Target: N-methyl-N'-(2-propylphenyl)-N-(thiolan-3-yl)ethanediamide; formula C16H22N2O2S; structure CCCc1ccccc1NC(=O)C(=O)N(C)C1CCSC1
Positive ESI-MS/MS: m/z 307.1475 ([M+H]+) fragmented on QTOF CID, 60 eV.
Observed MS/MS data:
[
77.040 | 11%
85.009 | 17%
87.026 | 100%
91.053 | 10%
118.067 | 16%
120.083 | 9%
127.054 | 11%
129.070 | 9%
130.065 | 13%
131.073 | 11%
131.077 | 10%
146.096 | 18%
]
Collision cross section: 172.3
